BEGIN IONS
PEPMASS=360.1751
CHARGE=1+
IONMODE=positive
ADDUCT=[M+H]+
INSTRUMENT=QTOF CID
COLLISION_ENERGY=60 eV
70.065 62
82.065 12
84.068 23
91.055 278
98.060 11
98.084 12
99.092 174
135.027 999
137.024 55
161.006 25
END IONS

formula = C19H25N3O2S
smiles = O=C(CN1CCN(C(=O)C2Cc3ccccc3S2)CC1)N1CCCC1
